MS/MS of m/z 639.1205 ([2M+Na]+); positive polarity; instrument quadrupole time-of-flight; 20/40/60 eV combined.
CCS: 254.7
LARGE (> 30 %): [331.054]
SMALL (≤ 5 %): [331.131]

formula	C14H16N2O2S2
